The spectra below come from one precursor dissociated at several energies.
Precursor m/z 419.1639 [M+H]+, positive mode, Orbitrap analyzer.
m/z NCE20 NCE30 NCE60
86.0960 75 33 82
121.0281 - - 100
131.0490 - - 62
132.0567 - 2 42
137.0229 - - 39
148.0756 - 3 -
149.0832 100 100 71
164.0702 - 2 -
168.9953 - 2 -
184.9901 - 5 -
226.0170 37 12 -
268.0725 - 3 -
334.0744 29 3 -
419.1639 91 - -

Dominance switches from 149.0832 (C9H11NO+) to 121.0281 (C7H5O2+) across the collision energy range.
Candidate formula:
C21H26N2O5S
Q: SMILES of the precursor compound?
COc1ccccc1C(CNS(=O)(=O)c1ccc2c(c1)OCO2)N1CCCCC1
